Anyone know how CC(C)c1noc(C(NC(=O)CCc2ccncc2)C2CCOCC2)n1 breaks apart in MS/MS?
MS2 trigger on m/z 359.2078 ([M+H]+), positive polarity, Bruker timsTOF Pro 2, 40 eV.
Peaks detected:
79.055 3
97.066 26
106.066 100
114.092 23
134.061 59
247.145 18
359.209 5
Collision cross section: 190.9
